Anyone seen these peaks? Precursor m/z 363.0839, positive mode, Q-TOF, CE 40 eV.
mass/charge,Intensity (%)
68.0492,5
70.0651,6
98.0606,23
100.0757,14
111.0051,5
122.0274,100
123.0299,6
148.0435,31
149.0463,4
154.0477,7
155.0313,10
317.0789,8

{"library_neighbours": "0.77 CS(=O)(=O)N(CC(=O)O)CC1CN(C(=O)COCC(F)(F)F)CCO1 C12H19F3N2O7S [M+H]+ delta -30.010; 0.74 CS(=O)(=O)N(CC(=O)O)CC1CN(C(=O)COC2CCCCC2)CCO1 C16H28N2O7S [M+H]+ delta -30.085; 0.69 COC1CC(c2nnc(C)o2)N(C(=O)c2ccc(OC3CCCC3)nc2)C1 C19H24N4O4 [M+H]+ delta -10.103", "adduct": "[M+H]+", "formula": "C11H17F3N2O6S", "neutral_losses": "CH2O2 (formic acid (or H2O + CO)) to 317.0789", "diagnostic_ions": "100.0757 = methylene-morpholinium", "smiles": "CS(=O)(=O)N(CC(=O)O)CC1CN(C(=O)CC(F)(F)F)CCO1", "name": "2-(N-{[4-(3,3,3-trifluoropropanoyl)morpholin-2-yl]methyl}methanesulfonamido)acetic acid"}
